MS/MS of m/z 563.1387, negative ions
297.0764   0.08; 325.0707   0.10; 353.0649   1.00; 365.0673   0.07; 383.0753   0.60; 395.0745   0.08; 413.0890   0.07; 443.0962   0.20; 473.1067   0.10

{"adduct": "[M-H]-", "formula": "C26H28O14", "class": "Flavonoid glycosides", "np_class": "Shikimates and Phenylpropanoids > Flavonoids", "groups": "phenol; alcohol; benzene ring", "smiles": "O=c1cc(-c2ccc(O)cc2)oc2c(C3OC(CO)C(O)C(O)C3O)c(O)c(C3OCC(O)C(O)C3O)c(O)c12", "name": "isoschaftoside", "reported_from": "Passiflora incarnata, Vicia faba and others", "instrument": "Orbitrap ID-X", "collision_energy": "45% (normalized)"}
